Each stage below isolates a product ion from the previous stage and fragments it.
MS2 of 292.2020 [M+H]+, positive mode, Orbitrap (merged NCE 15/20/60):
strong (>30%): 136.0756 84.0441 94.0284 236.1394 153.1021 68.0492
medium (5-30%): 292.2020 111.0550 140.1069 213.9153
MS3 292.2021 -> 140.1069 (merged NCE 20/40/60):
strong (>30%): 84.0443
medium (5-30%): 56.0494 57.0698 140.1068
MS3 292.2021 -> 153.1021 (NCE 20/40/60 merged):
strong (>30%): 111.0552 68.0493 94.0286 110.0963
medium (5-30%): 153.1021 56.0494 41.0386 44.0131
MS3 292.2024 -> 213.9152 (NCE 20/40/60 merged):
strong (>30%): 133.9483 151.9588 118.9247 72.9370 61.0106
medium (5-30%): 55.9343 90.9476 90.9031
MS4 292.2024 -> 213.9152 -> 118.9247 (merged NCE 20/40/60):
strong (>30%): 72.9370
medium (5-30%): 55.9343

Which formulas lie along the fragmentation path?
C16H26N3O2+ -(C8H12N2O)-> C8H14NO+
C16H26N3O2+ -(C8H13NO)-> C8H13N2O+
{"formula": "C16H25N3O2", "name": "N-(1-tert-butyl-5-oxopyrrolidin-3-yl)-1-(propan-2-yl)-1H-pyrrole-2-carboxamide", "smiles": "CC(C)n1cccc1C(=O)NC1CC(=O)N(C(C)(C)C)C1"}
